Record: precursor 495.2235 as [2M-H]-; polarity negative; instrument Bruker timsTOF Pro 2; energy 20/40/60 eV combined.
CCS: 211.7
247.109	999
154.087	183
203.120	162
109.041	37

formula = C13H16N2O3
precursor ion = C26H31N4O6-
fragments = 247.109 C13H15N2O3-; 203.120 C12H15N2O-; 154.087 C8H12NO2-
smiles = O=C(O)C1CC12CCN(C(=O)c1ccc[nH]1)CC2
